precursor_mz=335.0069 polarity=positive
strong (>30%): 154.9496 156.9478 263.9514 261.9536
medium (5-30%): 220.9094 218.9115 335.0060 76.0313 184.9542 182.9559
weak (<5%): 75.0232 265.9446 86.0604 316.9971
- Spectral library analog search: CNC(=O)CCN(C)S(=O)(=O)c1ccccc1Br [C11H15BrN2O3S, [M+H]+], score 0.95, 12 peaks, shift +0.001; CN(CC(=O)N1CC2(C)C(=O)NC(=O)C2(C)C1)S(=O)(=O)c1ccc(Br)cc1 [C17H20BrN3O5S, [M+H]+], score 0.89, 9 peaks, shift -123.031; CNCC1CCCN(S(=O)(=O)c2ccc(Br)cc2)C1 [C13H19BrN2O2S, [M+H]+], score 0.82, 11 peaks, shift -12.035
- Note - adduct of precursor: [M+H]+
- Anyone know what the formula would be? C11H15BrN2O3S
- Annotated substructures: amide; sulfonamide; benzene ring; aryl bromide
- Resolved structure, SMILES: CNC(=O)CCN(C)S(=O)(=O)c1cccc(Br)c1
- Which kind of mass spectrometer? Bruker timsTOF Pro 2
- Which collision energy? 20/40/60 eV combined
- Collision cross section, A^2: 165.3
